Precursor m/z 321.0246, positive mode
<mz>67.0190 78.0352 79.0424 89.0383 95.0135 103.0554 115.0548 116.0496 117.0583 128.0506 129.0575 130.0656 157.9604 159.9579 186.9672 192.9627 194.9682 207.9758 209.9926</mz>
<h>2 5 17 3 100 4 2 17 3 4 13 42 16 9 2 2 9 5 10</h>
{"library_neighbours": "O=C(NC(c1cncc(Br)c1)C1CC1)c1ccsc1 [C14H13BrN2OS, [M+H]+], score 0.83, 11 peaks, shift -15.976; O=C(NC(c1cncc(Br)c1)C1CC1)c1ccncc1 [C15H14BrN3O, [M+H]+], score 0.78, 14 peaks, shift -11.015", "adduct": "[M+H]+", "formula": "C14H13BrN2O2", "smiles": "O=C(NC(c1cncc(Br)c1)C1CC1)c1ccoc1", "instrument": "Bruker timsTOF Pro 2", "collision_energy": "60 eV", "ccs": "169.6"}
